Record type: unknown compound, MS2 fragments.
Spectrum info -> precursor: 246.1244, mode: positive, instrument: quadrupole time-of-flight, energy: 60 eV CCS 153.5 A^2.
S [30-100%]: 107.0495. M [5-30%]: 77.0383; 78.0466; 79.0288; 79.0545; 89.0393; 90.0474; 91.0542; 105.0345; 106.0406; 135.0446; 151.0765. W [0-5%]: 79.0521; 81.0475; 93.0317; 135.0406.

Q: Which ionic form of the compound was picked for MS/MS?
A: [M+H]+
Q: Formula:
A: C13H15N3O2
Q: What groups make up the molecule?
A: methoxy; aniline nitrogen; benzene ring; pyrimidine
Q: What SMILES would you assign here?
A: COc1ccc(CNc2ncccn2)cc1OC
